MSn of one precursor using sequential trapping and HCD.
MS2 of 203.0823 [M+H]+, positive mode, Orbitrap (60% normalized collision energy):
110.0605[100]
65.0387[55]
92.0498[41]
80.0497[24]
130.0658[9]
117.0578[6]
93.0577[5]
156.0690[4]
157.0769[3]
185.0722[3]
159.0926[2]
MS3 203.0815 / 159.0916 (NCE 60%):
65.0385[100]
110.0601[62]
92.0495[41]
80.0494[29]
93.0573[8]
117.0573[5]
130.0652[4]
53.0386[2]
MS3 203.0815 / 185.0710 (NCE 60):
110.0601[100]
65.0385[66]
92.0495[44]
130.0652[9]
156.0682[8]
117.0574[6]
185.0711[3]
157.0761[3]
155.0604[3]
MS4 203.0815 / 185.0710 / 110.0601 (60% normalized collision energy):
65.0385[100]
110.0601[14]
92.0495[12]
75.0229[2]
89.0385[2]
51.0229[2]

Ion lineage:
C11H11N2O2+, minus CO2 gives C10H11N2+
C11H11N2O2+, minus H2O gives C11H9N2O+, minus C5HN gives C6H8NO+
Formula	C11H10N2O2
Smiles	O=C(O)c1cccn1Cc1ccccn1
